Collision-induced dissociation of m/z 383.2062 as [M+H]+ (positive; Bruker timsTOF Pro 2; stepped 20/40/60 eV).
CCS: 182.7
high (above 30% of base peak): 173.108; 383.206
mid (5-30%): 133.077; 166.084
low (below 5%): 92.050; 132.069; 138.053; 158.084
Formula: C19H25F3N4O
Smiles: Cn1c(C(C)(C)NC(=O)C2CCCN(CC(F)(F)F)C2)nc2ccccc21
